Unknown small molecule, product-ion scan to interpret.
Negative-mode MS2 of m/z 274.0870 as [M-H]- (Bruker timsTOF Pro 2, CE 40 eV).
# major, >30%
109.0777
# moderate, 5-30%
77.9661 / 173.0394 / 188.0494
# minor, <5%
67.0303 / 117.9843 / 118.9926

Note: [M-H]- assumed; M = 274.0870 + 1.0073 = 275.0943 Da.
Neutral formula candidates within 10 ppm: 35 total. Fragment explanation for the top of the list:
C10H17N3O4S +1.1 ppm, 100%
C9H15FN5O2P -1.7 ppm, 100%
C8H19FNO6P +3.2 ppm, 98%
C7H16ClF2N5O2 -6.5 ppm, 97%
C8H16F3N3O2S +10.0 ppm, 100%
Tied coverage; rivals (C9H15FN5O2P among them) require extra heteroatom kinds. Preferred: C10H17N3O4S, +1.1 ppm, RDBE 4.
Which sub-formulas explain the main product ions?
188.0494 C6H10N3O2S-, loss of C4H6O2
173.0394 C6H9N2O2S-, loss of C4H7NO2
109.0777 C6H9N2-, loss of C4H7NO4S
77.9661 NO2S-, loss of C10H16N2O2
67.0303 C3H3N2-, loss of C7H13NO4S
Pretty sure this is CC(C)n1cc(S(=O)(=O)NC(C)(C)C(=O)O)cn1 - formula checks out as C10H17N3O4S.
